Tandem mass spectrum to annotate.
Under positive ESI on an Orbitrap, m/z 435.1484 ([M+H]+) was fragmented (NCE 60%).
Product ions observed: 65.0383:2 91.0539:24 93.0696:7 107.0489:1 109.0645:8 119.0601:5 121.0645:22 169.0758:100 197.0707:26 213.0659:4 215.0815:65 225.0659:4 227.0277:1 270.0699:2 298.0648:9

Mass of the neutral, [M+H]+ basis: 435.1484 - 1.0073 = 434.1411 Da
Of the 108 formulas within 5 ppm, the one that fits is C23H22N4O3S (-0.3 ppm, RDBE 15).
Key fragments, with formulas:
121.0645 C8H9O+, loss of C15H14N4O2S
109.0645 C7H9O+, loss of C16H14N4O2S
93.0696 C7H9+, loss of C16H14N4O3S
91.0539 C7H7+, loss of C16H16N4O3S; benzyl/tropylium
Output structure COc1ccccc1CNC(=O)CSc1nc2c(-c3ccccc3)c[nH]c2c(=O)n1C, formula C23H22N4O3S.
